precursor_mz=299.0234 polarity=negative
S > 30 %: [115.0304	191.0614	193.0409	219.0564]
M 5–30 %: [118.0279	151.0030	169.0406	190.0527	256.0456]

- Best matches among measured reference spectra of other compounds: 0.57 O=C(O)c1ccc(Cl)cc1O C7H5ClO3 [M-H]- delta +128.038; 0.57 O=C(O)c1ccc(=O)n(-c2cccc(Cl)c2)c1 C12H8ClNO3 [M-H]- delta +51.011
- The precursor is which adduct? [M-H]-
- Formulas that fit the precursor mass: C15H9ClN2O3 (+1.7 ppm), C11H2F2N8O (-4.3 ppm), C10H9ClF4N2O2 (+6.0 ppm); 72 CHNOPSFCl formulas within 10 ppm
- Neutral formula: C15H9ClN2O3
- Annotated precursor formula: C15H8ClN2O3-
- IHD? 12
- Notes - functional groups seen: carboxylic acid, benzene ring, aryl chloride
- What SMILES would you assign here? c1ccc(-c2noc(-c3ccccc3C(=O)O)n2)c(Cl)c1
- Which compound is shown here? 2-[3-(2-chlorophenyl)-1,2,4-oxadiazol-5-yl]benzoic acid
- MS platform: Bruker timsTOF Pro 2
- CE: 40 eV
- CCS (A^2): 171.2
